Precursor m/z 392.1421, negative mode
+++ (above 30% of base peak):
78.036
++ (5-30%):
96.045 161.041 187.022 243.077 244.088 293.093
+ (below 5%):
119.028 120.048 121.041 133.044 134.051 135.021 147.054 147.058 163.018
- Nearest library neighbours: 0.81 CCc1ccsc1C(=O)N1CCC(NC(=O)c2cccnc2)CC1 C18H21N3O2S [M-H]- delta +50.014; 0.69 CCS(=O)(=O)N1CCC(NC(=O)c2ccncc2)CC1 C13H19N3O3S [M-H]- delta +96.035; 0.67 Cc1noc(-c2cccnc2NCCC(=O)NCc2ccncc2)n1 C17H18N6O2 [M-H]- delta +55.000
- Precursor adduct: [M-H]-
- Neutral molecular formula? C22H20FN3O3
- What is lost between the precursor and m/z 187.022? C11H15N3O
- Which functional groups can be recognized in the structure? amide, benzene ring, pyridine, piperidine, furan, aryl fluoride
- What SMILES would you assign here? O=C(NC1CCN(C(=O)c2ccc(-c3ccc(F)cc3)o2)CC1)c1cccnc1
- Which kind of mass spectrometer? Bruker timsTOF Pro 2
- Energy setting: 60 eV
- Collision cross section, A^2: 205.9
